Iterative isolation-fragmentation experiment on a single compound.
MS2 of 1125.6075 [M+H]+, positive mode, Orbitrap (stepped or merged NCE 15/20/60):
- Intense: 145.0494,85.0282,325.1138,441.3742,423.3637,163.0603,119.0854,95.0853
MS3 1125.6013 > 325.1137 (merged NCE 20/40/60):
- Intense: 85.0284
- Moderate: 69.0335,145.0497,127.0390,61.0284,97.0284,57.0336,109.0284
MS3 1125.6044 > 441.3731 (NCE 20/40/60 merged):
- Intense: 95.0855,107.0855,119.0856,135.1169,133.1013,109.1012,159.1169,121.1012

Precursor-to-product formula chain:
C54H93O24+ -(C42H72O14)-> C12H21O10+
Q: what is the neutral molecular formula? C54H92O24
Identify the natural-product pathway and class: Terpenoids; Triterpenoids
Give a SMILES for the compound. CC(CCC(OC1OC(COC2OC(CO)C(O)C(O)C2O)C(O)C(O)C1O)C(C)(C)O)C1CCC2(C)C3CC=C4C(CCC(OC5OC(COC6OC(CO)C(O)C(O)C6O)C(O)C(O)C5O)C4(C)C)C3(C)C(O)CC12C
Name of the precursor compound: Mogroside IV-A
Reference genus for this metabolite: Siraitia
